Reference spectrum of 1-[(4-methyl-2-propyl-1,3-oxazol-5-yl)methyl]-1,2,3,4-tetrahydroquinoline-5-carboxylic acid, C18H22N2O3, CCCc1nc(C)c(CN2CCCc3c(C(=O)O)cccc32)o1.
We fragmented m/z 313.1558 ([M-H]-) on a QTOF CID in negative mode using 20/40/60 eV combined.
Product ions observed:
313.1559:100[C18H21N2O3-] 132.0820:70[C9H10N-] 131.0739:50[C9H9N-] 175.0643:29[C10H9NO2-] 130.0661:15[C9H8N-] 128.0506:7[C9H6N-] 136.0769:7[C8H10NO-]
Ion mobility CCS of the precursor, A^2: 184.8
